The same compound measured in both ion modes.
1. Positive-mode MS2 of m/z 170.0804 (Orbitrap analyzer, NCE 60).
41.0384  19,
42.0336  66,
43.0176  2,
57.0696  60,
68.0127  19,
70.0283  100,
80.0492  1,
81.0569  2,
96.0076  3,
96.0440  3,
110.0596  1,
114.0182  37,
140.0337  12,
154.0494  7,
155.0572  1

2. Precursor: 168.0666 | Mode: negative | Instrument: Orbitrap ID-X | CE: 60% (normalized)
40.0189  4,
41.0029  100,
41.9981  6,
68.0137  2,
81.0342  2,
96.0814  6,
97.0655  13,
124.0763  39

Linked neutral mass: 169.0731 from 170.0804 as [M+H]+, 169.0739 from 168.0666 as [M-H]-
From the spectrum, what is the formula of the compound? C8H11NO3. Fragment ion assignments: from the [M-H]- precursor, 124.0763 C7H10NO-; 96.0814 C6H10N-; 40.0189 C2H2N-. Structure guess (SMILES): c1nc(C(C)(C)C)oc1C(=O)O.
